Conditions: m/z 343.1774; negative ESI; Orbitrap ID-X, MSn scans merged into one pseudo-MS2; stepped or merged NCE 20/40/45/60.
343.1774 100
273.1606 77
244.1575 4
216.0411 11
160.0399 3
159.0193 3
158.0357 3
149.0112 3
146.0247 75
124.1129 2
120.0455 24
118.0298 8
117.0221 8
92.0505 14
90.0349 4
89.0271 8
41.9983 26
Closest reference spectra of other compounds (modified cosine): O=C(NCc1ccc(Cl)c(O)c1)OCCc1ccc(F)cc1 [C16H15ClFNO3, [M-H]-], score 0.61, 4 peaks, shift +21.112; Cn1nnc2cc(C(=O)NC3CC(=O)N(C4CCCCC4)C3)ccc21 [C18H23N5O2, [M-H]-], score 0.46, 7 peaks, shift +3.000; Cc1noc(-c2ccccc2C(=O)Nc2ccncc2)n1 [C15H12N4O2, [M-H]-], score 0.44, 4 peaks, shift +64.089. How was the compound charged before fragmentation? [M-H]-. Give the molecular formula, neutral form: C18H24N4O3. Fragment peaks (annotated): 273.1606 C16H21N2O2-; 216.0411 C10H6N3O3-; 146.0247 C8H4NO2-; 120.0455 C7H6NO-; 118.0298 C7H4NO-; 117.0221 C7H3NO-; 92.0505 C6H6N-; 41.9983 CNO-. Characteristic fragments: 41.9983 = cyanate. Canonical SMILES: c1cc(NC(=O)N2CCC(C)C(C)(C)C2)ccc1C1=NNC(=O)CO1.
